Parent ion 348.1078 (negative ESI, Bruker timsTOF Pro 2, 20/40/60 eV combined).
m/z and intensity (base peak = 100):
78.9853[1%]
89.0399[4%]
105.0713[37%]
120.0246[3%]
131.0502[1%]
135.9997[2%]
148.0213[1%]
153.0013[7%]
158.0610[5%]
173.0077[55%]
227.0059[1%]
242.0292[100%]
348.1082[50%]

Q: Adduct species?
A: [M-H]-
Q: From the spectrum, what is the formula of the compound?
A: C18H20FNO3S
Q: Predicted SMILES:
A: C(=O)(Cc1cccc(C)c1)NC(C)c1ccc(S(C)(=O)=O)c(F)c1
